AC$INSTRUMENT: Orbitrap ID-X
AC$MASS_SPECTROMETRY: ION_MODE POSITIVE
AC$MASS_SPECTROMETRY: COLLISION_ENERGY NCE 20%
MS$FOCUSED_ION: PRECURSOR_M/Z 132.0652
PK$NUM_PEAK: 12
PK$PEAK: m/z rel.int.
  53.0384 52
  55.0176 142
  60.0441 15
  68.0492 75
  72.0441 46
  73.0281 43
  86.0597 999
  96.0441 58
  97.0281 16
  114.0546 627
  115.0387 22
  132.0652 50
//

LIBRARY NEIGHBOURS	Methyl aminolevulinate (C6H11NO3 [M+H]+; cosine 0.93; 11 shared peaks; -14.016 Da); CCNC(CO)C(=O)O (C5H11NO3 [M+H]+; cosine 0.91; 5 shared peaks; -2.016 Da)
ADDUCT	[M+H]+
NEUTRAL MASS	131.0582
FORMULA	C5H9NO3
PRECURSOR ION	C5H10NO3+
FRAGMENTS	114.0546 C5H8NO2+; 86.0597 C4H8NO+; 55.0176 C3H3O+
RDBE	2
CLASS	Amino acids, peptides, and analogues
NP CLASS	Amino acids and Peptides; Small peptides
SMILES	NCC(=O)CCC(=O)O
NAME	5-Aminolevulinic acid
REPORTED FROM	Phaseolus vulgaris, Homo sapiens, Escherichia coli
